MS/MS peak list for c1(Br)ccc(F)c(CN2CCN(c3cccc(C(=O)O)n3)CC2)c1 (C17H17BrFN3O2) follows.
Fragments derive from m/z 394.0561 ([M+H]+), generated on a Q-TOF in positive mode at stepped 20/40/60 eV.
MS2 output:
strong (>30%): 165.066 186.956 348.051 394.057
medium (5-30%): 93.045 108.037 119.061 191.082
Collision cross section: 180.5
